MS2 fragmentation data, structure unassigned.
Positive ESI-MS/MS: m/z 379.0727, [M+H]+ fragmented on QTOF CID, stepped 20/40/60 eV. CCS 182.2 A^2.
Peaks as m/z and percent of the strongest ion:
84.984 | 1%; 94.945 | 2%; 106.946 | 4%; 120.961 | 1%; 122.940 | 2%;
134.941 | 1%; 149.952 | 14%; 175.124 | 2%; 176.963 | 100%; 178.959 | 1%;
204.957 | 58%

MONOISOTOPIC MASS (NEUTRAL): 378.0650
Precursor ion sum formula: C17H17Cl2N4O2+
Which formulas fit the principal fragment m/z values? 204.957 C6H3Cl2N2O2+; 176.963 C5H3Cl2N2O+
Fragment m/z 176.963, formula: C5H3Cl2N2O+
Going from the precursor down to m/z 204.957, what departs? C11H14N2
Which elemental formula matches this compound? C17H16Cl2N4O2
What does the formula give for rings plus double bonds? 11
Does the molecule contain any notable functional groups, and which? amide, nitrile, benzene ring, aryl chloride
Give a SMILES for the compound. Cc1cc(C)cc(N(CCC#N)C(=O)Cn2ncc(Cl)c(Cl)c2=O)c1
